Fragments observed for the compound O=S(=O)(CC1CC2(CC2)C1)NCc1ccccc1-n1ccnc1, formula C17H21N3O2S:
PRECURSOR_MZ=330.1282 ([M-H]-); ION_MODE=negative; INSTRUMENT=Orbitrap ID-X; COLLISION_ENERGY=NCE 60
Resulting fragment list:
**intense (> 30 %)** 63.962 [O2S-], 92.050
**moderate (5–30 %)** 50.003 [C3N-], 143.061 [C9H7N2-]
**faint (≤ 5 %)** 64.970 [HO2S-], 78.973 [HNO2S-], 79.981 [H2NO2S-], 116.050, 174.059 [C7H12NO2S-]
